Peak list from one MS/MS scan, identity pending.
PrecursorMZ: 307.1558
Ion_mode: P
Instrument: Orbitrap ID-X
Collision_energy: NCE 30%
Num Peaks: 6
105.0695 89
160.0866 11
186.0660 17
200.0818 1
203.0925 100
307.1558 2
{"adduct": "[M+H]+", "formula": "C18H18N4O", "smiles": "Cc1c(C(=O)NC(C)c2ccccc2)cnn1-c1ccccn1"}
